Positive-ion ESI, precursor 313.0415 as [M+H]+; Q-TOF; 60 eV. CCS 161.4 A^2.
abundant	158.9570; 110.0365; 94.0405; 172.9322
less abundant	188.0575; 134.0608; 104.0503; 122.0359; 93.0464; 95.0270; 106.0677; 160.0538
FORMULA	C10H13BrN6O
SMILES	CN(C)C(=O)c1cn[nH]c1NCc1[nH]ncc1Br
